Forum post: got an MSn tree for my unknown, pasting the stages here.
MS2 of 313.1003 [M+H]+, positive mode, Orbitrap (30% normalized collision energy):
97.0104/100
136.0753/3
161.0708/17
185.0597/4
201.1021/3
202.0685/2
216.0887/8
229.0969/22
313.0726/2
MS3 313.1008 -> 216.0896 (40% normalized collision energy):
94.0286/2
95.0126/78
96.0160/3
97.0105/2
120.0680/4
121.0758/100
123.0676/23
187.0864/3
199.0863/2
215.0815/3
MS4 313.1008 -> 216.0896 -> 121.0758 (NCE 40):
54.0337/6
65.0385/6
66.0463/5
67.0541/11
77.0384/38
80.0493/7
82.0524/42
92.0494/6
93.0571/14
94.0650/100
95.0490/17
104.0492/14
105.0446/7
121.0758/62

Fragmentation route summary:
C17H17N2O2S+ -(C5H5S)-> C12H12N2O2+ -(C5H3O2)-> C7H9N2+
1. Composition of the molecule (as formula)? C17H16N2O2S
2. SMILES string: O=C(Nc1ccc(NCc2cccs2)cc1C)c1ccco1
